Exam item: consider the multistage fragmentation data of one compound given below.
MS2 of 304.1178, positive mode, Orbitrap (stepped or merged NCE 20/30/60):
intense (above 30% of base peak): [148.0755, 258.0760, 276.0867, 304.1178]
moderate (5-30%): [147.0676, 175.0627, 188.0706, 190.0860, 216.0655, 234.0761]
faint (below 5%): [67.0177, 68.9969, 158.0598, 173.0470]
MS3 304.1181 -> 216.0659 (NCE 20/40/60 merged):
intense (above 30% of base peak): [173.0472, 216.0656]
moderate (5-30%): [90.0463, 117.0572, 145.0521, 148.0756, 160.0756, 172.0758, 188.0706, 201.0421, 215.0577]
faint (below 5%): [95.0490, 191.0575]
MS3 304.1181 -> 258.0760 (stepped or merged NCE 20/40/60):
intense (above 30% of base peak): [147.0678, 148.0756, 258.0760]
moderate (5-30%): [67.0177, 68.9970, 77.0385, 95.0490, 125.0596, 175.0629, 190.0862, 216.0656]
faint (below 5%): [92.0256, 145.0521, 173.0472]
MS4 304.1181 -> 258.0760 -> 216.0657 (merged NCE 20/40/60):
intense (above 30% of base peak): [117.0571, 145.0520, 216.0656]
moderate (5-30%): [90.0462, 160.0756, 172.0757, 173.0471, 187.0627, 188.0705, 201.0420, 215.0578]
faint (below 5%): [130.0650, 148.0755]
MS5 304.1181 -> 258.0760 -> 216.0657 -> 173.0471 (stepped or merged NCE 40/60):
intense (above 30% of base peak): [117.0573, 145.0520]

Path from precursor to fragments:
C16H18NO5+ -(C4H8O2)-> C12H10NO3+
C16H18NO5+ -(C2H6O)-> C14H12NO4+ -(C2H2O)-> C12H10NO3+ -(C2H3O)-> C10H7NO2+
Adduct: [M+H]+
Formula: C16H17NO5
Smiles: CCOC(=O)c1c(O)cc(=O)n(-c2ccc(OC)cc2)c1C
